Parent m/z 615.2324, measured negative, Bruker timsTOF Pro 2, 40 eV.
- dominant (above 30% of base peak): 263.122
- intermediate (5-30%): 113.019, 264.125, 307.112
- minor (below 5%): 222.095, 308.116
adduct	[2M-H]-
formula	C15H20N2O3S
fragments	263.122 C14H19N2OS-; 113.019 C4H5N2S-
groups	carboxylic acid; amide; thiazole
smiles	O=C(O)c1csc(CNC(=O)C2CC2C2CCCCC2)n1
